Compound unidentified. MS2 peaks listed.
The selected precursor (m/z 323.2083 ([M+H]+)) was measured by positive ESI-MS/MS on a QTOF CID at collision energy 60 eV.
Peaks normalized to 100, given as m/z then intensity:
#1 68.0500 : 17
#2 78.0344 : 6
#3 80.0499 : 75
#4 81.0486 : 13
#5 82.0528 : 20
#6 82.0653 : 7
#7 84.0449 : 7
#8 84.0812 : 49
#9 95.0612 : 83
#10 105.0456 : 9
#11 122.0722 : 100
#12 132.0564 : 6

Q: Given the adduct [M+H]+, what is the neutral mass? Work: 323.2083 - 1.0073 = 322.2010 Da.
Accurate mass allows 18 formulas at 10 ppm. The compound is C16H26N4O3 (+1.7 ppm, 6 rings plus double bonds).
Here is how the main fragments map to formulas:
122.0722 C6H8N3+, loss of C10H19NO3
95.0612 C5H7N2+, loss of C11H20N2O3
84.0812 C5H10N+, loss of C11H17N3O3
82.0528 C4H6N2+, loss of C12H21N2O3
80.0499 C5H6N+, loss of C11H21N3O3
Confirmed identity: 3-{[(2S,4S)-4-methoxy-2-(pyrrolidine-1-carbonyl)pyrrolidin-1-yl]methyl}-5-propyl-1,2,4-oxadiazole, C16H26N4O3, CCCc1nc(CN2CC(OC)CC2C(=O)N2CCCC2)no1
Isomers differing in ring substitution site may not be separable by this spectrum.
